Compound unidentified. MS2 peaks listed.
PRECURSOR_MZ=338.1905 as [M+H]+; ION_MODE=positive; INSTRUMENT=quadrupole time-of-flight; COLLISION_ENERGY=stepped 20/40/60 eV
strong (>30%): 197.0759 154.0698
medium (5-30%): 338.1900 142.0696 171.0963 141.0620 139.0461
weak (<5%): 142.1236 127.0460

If [M+H]+ is correct, the neutral compound is 338.1905 - 1.0073 = 337.1832 Da.
30 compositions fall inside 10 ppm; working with C17H27N3O2S (+2.4 ppm; RDBE 6).
Fragment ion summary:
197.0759 C9H13N2OS+, loss of C8H15NO
171.0963 C8H15N2S+, loss of C9H13NO2
154.0698 C8H12NS+, loss of C9H16N2O2
142.1236 C8H16NO+, loss of C9H12N2OS
142.0696 C7H12NS+, loss of C10H16N2O2
141.0620 C7H11NS+, loss of C10H17N2O2
139.0461 C7H9NS+, loss of C10H19N2O2
Substructure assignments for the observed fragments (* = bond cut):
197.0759 *C(=O)NCCc1nc(CC)c(C)s1
171.0963 *NCCc1nc(CC)c(C)s1
154.0698 *CCc1nc(CC)c(C)s1
142.1236 *NC1CCCC2OCCC12
Candidate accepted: CCc1nc(CCNC(=O)NC2CCCC3OCCC23)sc1C, C17H27N3O2S.
